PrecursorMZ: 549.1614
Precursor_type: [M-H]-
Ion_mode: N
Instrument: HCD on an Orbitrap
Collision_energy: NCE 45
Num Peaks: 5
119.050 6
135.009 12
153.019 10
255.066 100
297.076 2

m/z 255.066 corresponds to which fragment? C15H11O4-
The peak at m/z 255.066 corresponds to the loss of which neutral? C11H18O9
Formula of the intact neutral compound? C26H30O13
Unsaturation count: 12
Which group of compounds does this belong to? Phenylpropanoids and polyketides > Flavonoids
Natural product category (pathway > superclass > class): Shikimates and Phenylpropanoids; Flavonoids; Flavanones
Chemical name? Liquiritin apioside
Structure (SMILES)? O=C1CC(c2ccc(OC3OC(CO)C(O)C(O)C3OC3OCC(O)(CO)C3O)cc2)Oc2cc(O)ccc21
What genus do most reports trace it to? Glycyrrhiza
